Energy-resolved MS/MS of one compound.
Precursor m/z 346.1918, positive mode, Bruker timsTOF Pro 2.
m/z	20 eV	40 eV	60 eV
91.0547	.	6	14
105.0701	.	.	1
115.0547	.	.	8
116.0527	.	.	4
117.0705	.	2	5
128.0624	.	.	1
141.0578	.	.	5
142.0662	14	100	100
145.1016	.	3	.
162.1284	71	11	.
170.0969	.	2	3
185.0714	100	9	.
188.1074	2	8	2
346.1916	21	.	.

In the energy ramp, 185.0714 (C11H9N2O+) starts as the base peak and 142.0662 (C10H8N+) ends as it.
{"adduct": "[M+H]+", "formula": "C22H23N3O", "name": "2-benzyl-N-[(quinolin-8-yl)methyl]pyrrolidine-1-carboxamide", "smiles": "O=C(NCc1cccc2cccnc12)N1CCCC1Cc1ccccc1"}
